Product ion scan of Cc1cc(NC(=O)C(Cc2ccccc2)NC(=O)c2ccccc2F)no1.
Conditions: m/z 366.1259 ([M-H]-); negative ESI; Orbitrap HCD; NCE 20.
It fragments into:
Masse 97.0400 Int. 67; Masse 213.0525 Int. 100; Masse 226.0970 Int. 74; Masse 255.0634 Int. 73; Masse 290.0916 Int. 83; Masse 304.1078 Int. 90; Masse 331.0948 Int. 76
